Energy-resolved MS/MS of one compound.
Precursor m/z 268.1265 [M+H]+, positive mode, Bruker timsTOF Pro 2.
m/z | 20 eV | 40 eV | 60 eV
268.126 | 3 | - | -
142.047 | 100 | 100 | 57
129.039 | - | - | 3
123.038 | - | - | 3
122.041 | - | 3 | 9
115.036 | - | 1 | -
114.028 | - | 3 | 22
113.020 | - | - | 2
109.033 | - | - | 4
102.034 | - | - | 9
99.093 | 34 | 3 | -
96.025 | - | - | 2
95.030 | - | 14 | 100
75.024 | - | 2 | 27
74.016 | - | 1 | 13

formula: C13H15F2N3O
smiles: Fc1ccc(F)cc1NCC(=O)N(CC)CCC#N
